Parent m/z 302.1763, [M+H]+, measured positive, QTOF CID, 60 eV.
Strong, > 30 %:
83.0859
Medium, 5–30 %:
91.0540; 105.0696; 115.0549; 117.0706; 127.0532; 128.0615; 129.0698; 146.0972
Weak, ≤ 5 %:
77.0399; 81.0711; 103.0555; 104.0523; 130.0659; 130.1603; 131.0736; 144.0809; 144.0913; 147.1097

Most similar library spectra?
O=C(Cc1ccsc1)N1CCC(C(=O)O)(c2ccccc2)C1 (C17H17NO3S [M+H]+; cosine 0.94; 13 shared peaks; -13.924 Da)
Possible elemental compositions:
C13H26F3NOS (+1.0 ppm), C11H23N7OS (+1.8 ppm), C18H23NO3 (+4.1 ppm), C8H21F2N7O3 (+5.4 ppm); 17 CHNOPSFCl formulas within 10 ppm
From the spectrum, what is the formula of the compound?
C18H23NO3
What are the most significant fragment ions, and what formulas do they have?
146.0972 C10H12N+; 129.0698 C10H9+; 128.0615 C10H8+; 127.0532 C10H7+; 117.0706 C9H9+; 115.0549 C9H7+; 91.0540 C7H7+; 83.0859 C6H11+
Give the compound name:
1-(1-methylcyclopentanecarbonyl)-3-phenylpyrrolidine-3-carboxylic acid
Top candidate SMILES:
c1ccccc1C1(C(=O)O)CCN(C(=O)C2(C)CCCC2)C1
